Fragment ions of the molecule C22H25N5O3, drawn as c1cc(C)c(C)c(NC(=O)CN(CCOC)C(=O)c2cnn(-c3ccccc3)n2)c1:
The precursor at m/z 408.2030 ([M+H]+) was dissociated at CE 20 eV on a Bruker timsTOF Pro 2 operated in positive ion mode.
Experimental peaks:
| m/z | rel. int. | ion |
|---|---|---|
| 172.0532 | 40 |  |
| 229.0996 | 37 |  |
| 259.1203 | 999 | C13H15N4O2+ |
| 261.1232 | 26 | C14H17N2O3+ |
| 287.1096 | 102 |  |
| 287.1145 | 312 | C14H15N4O3+ |
Collision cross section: 288.6
